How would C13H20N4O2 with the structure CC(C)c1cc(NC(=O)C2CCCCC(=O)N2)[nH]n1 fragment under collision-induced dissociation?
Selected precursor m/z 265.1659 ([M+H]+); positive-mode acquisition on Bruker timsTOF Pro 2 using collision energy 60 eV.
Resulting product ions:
67.0549  9 (C5H7+),
70.0658  3 (C4H8N+),
84.0562  100 (C3H6N3+),
94.0655  3 (C6H8N+),
95.0491  4 (C6H7O+),
106.0653  5,
110.0354  4 (C4H4N3O+),
110.0720  22 (C5H8N3+),
111.0787  12,
126.1029  30 (C6H12N3+),
136.0869  4 (C7H10N3+),
160.0871  3 (C9H10N3+)
